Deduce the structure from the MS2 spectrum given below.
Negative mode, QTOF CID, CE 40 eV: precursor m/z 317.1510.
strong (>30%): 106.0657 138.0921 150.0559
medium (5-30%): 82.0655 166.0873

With [M-H]- as the ion type, we get M = 317.1510 + 1.0073 = 318.1583.
formula_candidates=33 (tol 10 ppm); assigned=C17H22N2O4; error=+1.0 ppm; rdbe=8
Major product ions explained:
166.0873 C9H12NO2-, loss of C8H9NO2
150.0559 C8H8NO2-, loss of C9H13NO2
138.0921 C8H12NO-, loss of C9H9NO3
106.0657 C7H8N-, loss of C10H13NO4
82.0655 C5H8N-, loss of C12H13NO4
Result: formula C17H22N2O4, SMILES Cc1ccc(C(=O)O)cc1NC(=O)CCC(=O)NC1CCCC1
